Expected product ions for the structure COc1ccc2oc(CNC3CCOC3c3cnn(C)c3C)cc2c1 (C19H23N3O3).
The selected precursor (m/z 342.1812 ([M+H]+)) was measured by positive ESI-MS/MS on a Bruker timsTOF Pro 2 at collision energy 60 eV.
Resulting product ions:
m/z	Int.	assignment
89.039	0.06	C7H5+
90.047	0.06	C7H6+
109.077	0.55	C6H9N2+
118.042	1.00
131.050	0.06	C9H7O+
146.037	0.46
161.061	0.82	C10H9O2+
212.095	0.07
Collision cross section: 185.1
